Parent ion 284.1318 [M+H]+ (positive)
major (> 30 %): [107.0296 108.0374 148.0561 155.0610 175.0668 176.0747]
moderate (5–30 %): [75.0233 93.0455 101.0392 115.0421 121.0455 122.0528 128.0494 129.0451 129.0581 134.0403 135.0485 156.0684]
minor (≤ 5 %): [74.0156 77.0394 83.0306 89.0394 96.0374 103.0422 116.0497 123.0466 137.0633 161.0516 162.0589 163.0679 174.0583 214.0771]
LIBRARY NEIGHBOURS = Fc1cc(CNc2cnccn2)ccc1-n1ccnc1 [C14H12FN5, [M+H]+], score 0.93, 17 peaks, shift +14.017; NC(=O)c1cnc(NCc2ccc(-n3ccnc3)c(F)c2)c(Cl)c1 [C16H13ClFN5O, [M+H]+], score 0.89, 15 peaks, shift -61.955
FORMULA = C15H14FN5
PRECURSOR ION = C15H15FN5+
GROUPS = benzene ring, imidazole, pyrimidine, aryl fluoride
SMILES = Cc1ccnc(NCc2ccc(-n3ccnc3)c(F)c2)n1
NAME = N-{[3-fluoro-4-(1H-imidazol-1-yl)phenyl]methyl}-4-methylpyrimidin-2-amine
INSTRUMENT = Bruker timsTOF Pro 2
COLLISION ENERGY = 60 eV
